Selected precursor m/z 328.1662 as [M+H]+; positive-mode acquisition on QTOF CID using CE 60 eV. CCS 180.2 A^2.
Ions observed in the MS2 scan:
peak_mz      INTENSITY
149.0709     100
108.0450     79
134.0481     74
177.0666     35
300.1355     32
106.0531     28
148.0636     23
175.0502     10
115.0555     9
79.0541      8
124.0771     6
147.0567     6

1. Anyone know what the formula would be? C18H21N3O3
2. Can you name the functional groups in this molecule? amide; methoxy; pyridine; pyrrolidine; imidazole
3. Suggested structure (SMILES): COc1ccn2c(C(=O)N3CC4(CCC4)C4COCC43)cnc2c1
4. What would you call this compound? 1'-{7-methoxyimidazo[1,2-a]pyridine-3-carbonyl}-hexahydrospiro[cyclobutane-1,3'-furo[3,4-b]pyrrole]
